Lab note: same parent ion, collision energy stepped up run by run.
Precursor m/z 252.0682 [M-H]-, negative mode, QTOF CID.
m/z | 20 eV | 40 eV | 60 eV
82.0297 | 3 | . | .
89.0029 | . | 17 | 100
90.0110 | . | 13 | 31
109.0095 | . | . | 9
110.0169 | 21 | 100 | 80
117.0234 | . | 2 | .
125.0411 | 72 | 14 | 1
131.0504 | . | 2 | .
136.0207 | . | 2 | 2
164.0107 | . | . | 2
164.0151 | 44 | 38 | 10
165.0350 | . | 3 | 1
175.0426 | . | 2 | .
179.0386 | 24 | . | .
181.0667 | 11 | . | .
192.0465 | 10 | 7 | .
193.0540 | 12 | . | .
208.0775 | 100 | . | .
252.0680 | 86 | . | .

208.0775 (C11H11FNO2-) is most intense at low collision energy but is overtaken by 89.0029 (C6HO-) at high collision energy.
{"fragments": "208.0775 C11H11FNO2-; 193.0540 C10H8FNO2-; 192.0465 C10H7FNO2-; 179.0386 C9H6FNO2-; 164.0151 C8H3FNO2-; 125.0411 C7H6FO-; 110.0169 C6H3FO-; 90.0110 C6H2O-", "formula": "C12H12FNO4", "smiles": "COc1cc(C(=O)NC2(C(=O)O)CC2)ccc1F"}
